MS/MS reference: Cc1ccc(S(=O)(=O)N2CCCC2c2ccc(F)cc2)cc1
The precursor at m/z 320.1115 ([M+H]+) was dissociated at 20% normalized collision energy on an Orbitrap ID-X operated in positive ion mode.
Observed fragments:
abundant [above 30% of base peak]: 149.076 [C10H10F+]
less abundant [5-30%]: 155.016 [C7H7O2S+]
low abundance [below 5%]: 172.043 [C7H10NO2S+]	184.043 [C8H10NO2S+]	224.074 [C11H14NO2S+]	320.111 [C17H19FNO2S+]
